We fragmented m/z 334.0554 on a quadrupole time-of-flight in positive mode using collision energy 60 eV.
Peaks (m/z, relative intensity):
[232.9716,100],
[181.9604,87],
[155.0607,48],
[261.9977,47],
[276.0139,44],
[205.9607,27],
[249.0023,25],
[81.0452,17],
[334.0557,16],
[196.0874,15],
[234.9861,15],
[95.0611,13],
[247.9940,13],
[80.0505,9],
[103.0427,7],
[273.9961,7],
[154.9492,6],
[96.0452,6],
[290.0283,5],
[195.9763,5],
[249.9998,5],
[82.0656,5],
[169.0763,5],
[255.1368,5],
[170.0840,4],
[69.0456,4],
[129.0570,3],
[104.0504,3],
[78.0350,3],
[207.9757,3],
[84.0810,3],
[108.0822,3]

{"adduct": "[M+H]+", "neutral_mass": "333.0477", "precursor_ion": "C15H17BrN3O+", "fragments": "276.0139 C12H11BrN3+; 261.9977 C11H9BrN3+; 232.9716 C10H6BrN2+; 155.0607 C10H7N2+; 81.0452 C4H5N2+", "formula": "C15H16BrN3O", "rdbe": "9", "groups": "aniline nitrogen; benzene ring; pyrimidine; aryl bromide", "smiles": "c1(Br)ccc(-c2nccc(N3CCCOCC3)n2)cc1"}
